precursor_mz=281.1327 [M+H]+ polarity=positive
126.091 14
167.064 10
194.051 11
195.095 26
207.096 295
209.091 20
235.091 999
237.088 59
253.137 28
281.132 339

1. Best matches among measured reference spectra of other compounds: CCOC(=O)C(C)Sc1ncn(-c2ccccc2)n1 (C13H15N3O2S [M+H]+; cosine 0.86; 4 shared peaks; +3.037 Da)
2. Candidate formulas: C14H20N2O2S (+3.1 ppm), C19H17FO (-3.3 ppm), C10H20N2O7 (-5.8 ppm), C6H16F4N6O2 (-5.9 ppm), C11H18F2N2O4 (+7.0 ppm); 24 CHNOPSFCl formulas within 10 ppm
3. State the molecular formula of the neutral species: C14H20N2O2S
4. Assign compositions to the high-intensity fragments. 235.091 C12H15N2OS+; 207.096 C11H15N2S+
5. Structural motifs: amide; thiazole
6. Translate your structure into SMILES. C=CCN(C(=O)COCC)c1nc2c(s1)CCCC2
7. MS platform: Bruker timsTOF Pro 2
8. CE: 20 eV
9. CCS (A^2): 163.0
